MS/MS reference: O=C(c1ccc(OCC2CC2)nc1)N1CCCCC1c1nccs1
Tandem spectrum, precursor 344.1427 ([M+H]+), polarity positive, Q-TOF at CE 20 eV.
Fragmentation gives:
344.1436 ... 0.26 <C18H22N3O2S+>
290.0965 ... 0.54 <C14H16N3O2S+>
259.1451 ... 0.04 <C15H19N2O2+>
205.0980 ... 0.02 <C11H13N2O2+>
176.0715 ... 1.00 <C10H10NO2+>
169.0803 ... 0.07 <C8H13N2S+>
122.0244 ... 0.20 <C6H4NO2+>
